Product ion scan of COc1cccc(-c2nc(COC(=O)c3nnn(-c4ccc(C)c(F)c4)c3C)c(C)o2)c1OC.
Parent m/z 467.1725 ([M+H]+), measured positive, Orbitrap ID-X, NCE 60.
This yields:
232.0968/79 <C13H14NO3+>;217.0735/10;190.0862/13 <C11H12NO2+>;164.0706/89;162.0685/24;158.0601/14 <C10H8NO+>;157.0521/7;150.0714/12;149.0471/20;137.0597/100 <C8H9O2+>;135.0804/10;132.0444/10;130.0652/7;121.0841/16;120.0808/30;105.0698/7;104.0494/18;103.0542/8;70.0412/7;43.0179/17 <C2H3O+>
